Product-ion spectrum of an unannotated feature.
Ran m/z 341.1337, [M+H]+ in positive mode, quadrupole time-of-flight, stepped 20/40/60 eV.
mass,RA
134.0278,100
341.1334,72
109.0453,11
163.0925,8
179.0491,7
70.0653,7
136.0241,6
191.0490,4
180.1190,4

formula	C16H21FN2O3S
smiles	O=C(CN1CCCS1(=O)=O)N1CCCC1Cc1cccc(F)c1
